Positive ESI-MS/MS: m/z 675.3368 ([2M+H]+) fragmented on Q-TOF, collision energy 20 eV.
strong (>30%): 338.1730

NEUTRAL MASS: 337.1651
FORMULA: C17H19N7O
